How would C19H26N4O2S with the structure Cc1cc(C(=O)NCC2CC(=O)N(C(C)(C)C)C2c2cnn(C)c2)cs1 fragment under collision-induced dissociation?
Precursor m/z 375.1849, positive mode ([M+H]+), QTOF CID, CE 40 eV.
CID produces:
strong (>30%): 121.0771 161.0719 166.0986 178.0984
medium (5-30%): 95.0612 125.0064 133.0770 135.0927 149.0718 150.1034 222.1612
weak (<5%): 83.0611 96.0453 106.0657 118.0659 119.0613 142.0333 160.0873
Ion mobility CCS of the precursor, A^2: 191.9
